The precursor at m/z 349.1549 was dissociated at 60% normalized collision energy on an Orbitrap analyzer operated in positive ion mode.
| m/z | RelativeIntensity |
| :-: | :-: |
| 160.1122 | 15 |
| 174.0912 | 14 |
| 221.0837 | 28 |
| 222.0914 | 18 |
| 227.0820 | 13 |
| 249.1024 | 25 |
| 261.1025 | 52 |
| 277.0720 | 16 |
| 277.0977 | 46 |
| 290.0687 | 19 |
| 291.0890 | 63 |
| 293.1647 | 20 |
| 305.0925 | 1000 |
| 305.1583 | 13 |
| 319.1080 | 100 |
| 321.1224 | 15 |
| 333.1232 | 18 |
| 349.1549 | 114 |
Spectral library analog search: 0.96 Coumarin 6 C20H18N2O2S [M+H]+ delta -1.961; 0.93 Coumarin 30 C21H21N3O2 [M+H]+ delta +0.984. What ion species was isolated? [M+H]+. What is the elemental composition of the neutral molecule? C21H20N2O3. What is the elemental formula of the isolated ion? C21H21N2O3+. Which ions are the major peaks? 319.1080 C19H15N2O3+, 305.0925 C18H13N2O3+, 261.1025 C17H13N2O+. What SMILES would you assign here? CCN(CC)c1ccc2cc(-c3nc4cc(C)ccc4o3)c(=O)oc2c1.
